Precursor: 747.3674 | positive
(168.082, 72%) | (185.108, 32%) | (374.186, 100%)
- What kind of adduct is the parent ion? [2M+H]+
- Mass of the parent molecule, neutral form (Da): 373.1790
- What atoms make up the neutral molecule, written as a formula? C23H23N3O2
- Which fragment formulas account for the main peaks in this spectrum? 374.186 C23H24N3O2+; 185.108 C12H13N2+; 168.082 C12H10N+
- Rings/DBs: 14
- Substructure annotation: amide; benzene ring; pyridine
- Common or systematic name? (2S)-2-acetamido-3-phenyl-N-[phenyl(pyridin-3-yl)methyl]propanamide
- Annotation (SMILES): CC(=O)NC(Cc1ccccc1)C(=O)NC(c1ccccc1)c1cccnc1
- Instrument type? Bruker timsTOF Pro 2
- Energy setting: 40 eV
- CCS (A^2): 261.1
